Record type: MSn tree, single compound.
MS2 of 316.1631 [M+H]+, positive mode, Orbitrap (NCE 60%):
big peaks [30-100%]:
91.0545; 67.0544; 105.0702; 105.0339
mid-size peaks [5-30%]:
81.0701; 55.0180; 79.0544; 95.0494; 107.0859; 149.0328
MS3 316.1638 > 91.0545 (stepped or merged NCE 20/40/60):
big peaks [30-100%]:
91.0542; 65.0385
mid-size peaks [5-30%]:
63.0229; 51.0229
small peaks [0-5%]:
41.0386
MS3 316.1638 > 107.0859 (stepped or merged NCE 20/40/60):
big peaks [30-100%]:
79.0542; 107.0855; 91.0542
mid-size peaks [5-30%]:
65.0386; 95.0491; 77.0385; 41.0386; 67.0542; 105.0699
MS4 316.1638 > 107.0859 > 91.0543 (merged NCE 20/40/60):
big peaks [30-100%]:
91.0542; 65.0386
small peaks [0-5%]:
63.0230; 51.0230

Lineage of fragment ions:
C15H21F3N3O+ -(C8H14F3N3O)-> C7H7+
C15H21F3N3O+ -(C7H10F3N3O)-> C8H11+ -(CH4)-> C7H7+
Neutral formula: C15H20F3N3O
SMILES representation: O=C(NCc1ncc(C(F)(F)F)[nH]1)C1CC1C1CCCCC1
